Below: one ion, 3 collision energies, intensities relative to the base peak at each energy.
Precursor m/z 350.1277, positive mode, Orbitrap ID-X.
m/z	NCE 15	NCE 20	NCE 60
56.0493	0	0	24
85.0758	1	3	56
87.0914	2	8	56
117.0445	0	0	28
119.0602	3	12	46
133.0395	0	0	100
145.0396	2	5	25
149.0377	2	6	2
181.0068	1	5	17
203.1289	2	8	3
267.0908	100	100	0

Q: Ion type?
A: [M+H]+
Q: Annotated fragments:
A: 267.0908 C11H15N4O2S+, 181.0068 C7H5N2O2S+, 119.0602 C7H7N2+, 117.0445 C7H5N2+, 87.0914 C4H11N2+, 85.0758 C4H9N2+, 56.0493 C3H6N+
Q: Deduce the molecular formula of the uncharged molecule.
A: C15H19N5O3S
Q: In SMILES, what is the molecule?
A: C=CCNC(=O)N1CCN(S(=O)(=O)c2c[nH]c3ncccc23)CC1
